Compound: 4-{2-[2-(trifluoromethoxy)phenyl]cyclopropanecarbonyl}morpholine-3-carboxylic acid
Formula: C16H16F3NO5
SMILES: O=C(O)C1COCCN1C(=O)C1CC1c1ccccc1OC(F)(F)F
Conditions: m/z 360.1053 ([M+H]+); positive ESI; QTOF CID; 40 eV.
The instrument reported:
MZ | RelativeIntensity
86.0613 | 107
115.0551 | 999
132.0662 | 45
133.0450 | 41
135.0616 | 97
143.0500 | 788
145.0453 | 299
161.0604 | 21
201.0522 | 266
209.0405 | 30
211.0368 | 267
229.0475 | 545
239.0437 | 180
